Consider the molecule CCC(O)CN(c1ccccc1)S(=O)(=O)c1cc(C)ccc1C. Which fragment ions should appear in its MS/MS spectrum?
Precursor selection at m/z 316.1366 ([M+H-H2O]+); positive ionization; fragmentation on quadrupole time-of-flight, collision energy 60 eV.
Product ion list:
S, > 30 %: 77.0388 [C6H5+]	105.0702 [C8H9+]	79.0543 [C6H7+]	103.0545 [C8H7+]	118.0656 [C8H8N+]. M, 5–30 %: 106.0660 [C7H8N+]	91.0546 [C7H7+]	117.0577 [C8H7N+]	132.0813 [C9H10N+]	93.0572 [C6H7N+]. W, ≤ 5 %: 115.0541	112.0219 [C5H6NS+]	109.0100 [C6H5S+]	131.0719 [C9H9N+]	130.0655 [C9H8N+]	92.0623 [C7H8+]	104.0500 [C7H6N+]	70.9946.
Ion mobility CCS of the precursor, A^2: 166.2
